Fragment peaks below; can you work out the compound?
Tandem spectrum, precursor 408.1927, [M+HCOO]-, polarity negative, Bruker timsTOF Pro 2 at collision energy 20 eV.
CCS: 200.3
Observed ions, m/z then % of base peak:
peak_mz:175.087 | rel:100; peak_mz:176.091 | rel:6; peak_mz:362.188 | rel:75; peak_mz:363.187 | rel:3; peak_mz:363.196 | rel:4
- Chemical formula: C22H25N3O2
- In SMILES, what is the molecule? Cc1ccccc1C1(CNC(=O)N2CCNC(=O)C2c2ccccc2)CC1
